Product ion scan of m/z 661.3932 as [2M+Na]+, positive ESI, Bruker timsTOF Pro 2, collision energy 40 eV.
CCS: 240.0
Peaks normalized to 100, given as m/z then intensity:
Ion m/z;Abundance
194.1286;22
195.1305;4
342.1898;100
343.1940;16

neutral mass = 319.2008
precursor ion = C32H50N10NaO4+
fragments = 342.1898 C16H25N5NaO2+; 194.1286 C10H16N3O+
formula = C16H25N5O2
rdbe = 7
smiles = Cc1nnc(C2CCCN(Cc3nc(CC(C)C)no3)C2C)o1
